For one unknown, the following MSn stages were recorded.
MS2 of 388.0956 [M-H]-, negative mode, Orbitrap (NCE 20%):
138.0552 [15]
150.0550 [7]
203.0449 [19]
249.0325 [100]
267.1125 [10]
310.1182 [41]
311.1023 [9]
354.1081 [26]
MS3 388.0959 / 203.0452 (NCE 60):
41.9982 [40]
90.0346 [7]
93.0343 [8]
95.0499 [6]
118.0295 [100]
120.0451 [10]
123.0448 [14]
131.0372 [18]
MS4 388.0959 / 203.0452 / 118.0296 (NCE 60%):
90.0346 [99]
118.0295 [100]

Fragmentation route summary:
C18H18N3O5S-, minus C8H11NO2S gives C10H7N2O3-, minus C3H3NO2 gives C7H4NO-
Q: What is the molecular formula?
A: C18H19N3O5S
Q: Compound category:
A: Organoheterocyclic compounds > Lactams > Beta lactams
Q: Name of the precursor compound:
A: Cefprozil
Q: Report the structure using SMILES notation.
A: CC=CC1=C(C(=O)O)N2C(=O)C(NC(=O)C(N)c3ccc(O)cc3)C2SC1
